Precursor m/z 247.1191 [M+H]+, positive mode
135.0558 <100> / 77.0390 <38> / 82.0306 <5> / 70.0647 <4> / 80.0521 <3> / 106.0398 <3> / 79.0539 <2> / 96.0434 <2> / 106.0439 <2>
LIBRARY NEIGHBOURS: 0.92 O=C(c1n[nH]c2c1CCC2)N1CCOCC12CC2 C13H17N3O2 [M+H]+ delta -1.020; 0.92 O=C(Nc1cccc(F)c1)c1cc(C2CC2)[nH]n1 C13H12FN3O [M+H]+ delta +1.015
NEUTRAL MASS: 246.1117
FORMULA: C12H14N4O2
FRAGMENTS: 135.0558 C7H7N2O+, 82.0306 C4H4NO+, 70.0647 C4H8N+
SMILES: Cc1cc(CNC(=O)c2cc(C3CC3)[nH]n2)on1
INSTRUMENT: Bruker timsTOF Pro 2
COLLISION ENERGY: 40 eV
CCS: 159.7
